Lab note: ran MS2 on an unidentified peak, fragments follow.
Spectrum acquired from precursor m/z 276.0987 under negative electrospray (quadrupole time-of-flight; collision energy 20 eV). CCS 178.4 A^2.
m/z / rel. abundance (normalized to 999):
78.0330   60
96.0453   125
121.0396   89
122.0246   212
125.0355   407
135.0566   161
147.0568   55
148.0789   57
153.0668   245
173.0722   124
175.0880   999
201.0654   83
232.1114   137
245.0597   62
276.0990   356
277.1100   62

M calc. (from [M-H]-): 276.0987 + 1.0073 = 277.1060 Da
Got 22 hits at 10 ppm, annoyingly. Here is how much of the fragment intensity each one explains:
C13H15N3O4 -1.0 ppm, 98%
C8H16ClN7O2 +2.1 ppm, 92%
C9H11N9O2 +8.7 ppm, 89%
C11H12FN7O -10.0 ppm, 91%
m/z 245.0597 fits C13H15N3O4 (as C12H9N2O4-) and rules out C8H16ClN7O2.
Selected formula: C13H15N3O4 (error -1.0 ppm, RDBE 8).
Product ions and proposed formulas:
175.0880 C10H11N2O-, loss of C3H3NO3
153.0668 C7H9N2O2-, loss of C6H5NO2
135.0566 C7H7N2O-, loss of C6H7NO3
125.0355 C5H5N2O2-, loss of C8H9NO2
122.0246 C6H4NO2-, loss of C7H10N2O2
Substructure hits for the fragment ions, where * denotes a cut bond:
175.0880 *c1ccc(C(=O)N2CCCC2*)cn1
153.0668 *C(=O)N1CCCC1C(=O)NC
122.0246 *c1ccc(C(=O)O)nc1
Correct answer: CNC(=O)C1CCCN1C(=O)c1ccc(C(=O)O)nc1 with formula C13H15N3O4
